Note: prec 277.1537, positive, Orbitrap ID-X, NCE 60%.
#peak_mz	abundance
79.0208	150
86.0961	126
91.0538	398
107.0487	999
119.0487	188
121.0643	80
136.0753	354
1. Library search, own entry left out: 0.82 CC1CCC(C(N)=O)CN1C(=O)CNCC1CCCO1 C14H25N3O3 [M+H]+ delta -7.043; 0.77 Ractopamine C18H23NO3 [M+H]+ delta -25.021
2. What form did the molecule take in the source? [M+H]+
3. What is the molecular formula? C15H20N2O3
4. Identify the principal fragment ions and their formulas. 136.0753 C8H10NO+; 121.0643 C8H9O+; 119.0487 C8H7O+; 107.0487 C7H7O+; 91.0538 C7H7+; 86.0961 C5H12N+
5. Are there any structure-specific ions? 136.0753 = tyrosine immonium, 107.0487 = hydroxybenzyl, 91.0538 = benzyl/tropylium, 86.0961 = leucine/isoleucine immonium
6. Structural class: Organic acids and derivatives > Carboxylic acids and derivatives
7. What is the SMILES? CC(C)CC1NC(=O)C(Cc2ccc(O)cc2)NC1=O
8. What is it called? cyclo(L-Tyr-L-Leu)
